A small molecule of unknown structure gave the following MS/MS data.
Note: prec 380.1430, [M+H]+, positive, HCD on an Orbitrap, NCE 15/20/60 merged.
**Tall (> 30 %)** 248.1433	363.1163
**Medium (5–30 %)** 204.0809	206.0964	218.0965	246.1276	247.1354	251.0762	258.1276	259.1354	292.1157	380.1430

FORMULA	C21H21N3O2S
GROUPS	imide; primary amine; aniline nitrogen; thioether; benzene ring; piperidine
SMILES	NC1CCCN(c2c(C=C3SC(=O)NC3=O)cccc2-c2ccccc2)C1
